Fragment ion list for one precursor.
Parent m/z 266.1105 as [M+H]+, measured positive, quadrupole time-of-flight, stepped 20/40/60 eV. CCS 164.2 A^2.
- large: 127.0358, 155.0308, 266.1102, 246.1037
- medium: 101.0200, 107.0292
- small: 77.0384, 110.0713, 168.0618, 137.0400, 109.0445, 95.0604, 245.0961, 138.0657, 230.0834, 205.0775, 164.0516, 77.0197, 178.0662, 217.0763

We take [M+H]+, so the intact neutral weighs 266.1105 - 1.0073 = 265.1032 Da.
Candidates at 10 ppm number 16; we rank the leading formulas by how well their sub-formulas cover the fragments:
C13H13F2N3O +2.1 ppm, 99%
C5H15ClF3N7 +1.0 ppm, 87%
C8H11N9O2 -1.3 ppm, 77%
For C13H13F2N3O, m/z 164.0516 corresponds to C9H7FNO+; C5H15ClF3N7 offers no such fragment.
Note: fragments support C13H13F2N3O best. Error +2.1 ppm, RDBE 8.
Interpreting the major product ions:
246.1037 C13H13FN3O+, loss of hydrogen fluoride (FH)
155.0308 C8H5F2O+, loss of C5H9N3
127.0358 C7H5F2+, loss of C6H9N3O
107.0292 C7H4F+, loss of C6H10FN3O
77.0384 C6H5+, loss of C7H9F2N3O; phenyl
Cleavage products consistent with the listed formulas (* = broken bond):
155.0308 *C(=O)c1cccc(C(F)F)c1
127.0358 *c1cccc(C(F)F)c1
77.0384 *c1cccc(*)c1
So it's CN(C(=O)c1cccc(C(F)F)c1)c1cnn(C)c1, which fits C13H13F2N3O.
